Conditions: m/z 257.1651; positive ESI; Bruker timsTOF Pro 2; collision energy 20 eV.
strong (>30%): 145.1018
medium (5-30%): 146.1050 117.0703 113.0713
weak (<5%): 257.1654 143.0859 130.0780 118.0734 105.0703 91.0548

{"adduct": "[M+H]+", "neutral_mass": "256.1576", "precursor_ion": "C16H21N2O+", "fragments": "145.1018 C11H13+, 143.0859 C11H11+, 117.0703 C9H9+, 113.0713 C5H9N2O+, 91.0548 C7H7+", "formula": "C16H20N2O", "rdbe": "8", "groups": "secondary amine, benzene ring", "smiles": "c1ccccc1C1(C)CC(NCc2cc(C)no2)C1"}
